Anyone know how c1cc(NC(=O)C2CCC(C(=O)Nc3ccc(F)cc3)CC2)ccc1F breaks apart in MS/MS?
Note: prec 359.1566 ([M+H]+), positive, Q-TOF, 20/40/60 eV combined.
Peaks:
major (over 30%) at m/z 110.0409,138.0358,220.1139,248.1088 [C14H15FNO2+].
moderate (5 to 30%) at m/z 81.0704 [C6H9+],83.0294,83.0858 [C6H11+],341.1465 [C20H19F2N2O+].
minor (up to 5%) at m/z 79.0546 [C6H7+],109.0655,112.0563,122.0407,137.0603 [C8H9O2+],192.1190,202.1029 [C13H13FN+],359.1574 [C20H21F2N2O2+].
CCS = 190.1
